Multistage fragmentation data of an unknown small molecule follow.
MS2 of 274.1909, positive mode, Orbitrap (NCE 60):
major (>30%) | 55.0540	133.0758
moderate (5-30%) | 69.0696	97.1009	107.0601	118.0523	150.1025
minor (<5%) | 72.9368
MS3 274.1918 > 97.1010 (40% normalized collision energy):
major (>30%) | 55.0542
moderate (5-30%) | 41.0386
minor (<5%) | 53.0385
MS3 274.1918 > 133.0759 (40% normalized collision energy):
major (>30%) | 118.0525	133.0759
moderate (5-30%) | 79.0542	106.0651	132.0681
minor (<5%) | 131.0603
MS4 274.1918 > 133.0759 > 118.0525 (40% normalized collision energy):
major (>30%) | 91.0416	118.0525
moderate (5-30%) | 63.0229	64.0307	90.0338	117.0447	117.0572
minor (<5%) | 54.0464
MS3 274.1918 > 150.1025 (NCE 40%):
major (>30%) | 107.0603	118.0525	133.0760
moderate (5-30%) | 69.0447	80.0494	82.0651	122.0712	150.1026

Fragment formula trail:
C16H24N3O+ -(C9H11N3O)-> C7H13+
C16H24N3O+ -(C8H15NO)-> C8H9N2+ -(CH3)-> C7H6N2+
C16H24N3O+ -(C8H12O)-> C8H12N3+
1. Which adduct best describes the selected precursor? [M+H]+
2. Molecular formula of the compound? C16H23N3O
3. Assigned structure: CC1(C)CCC(C(=O)NC2(c3ncccn3)CCC2)C1
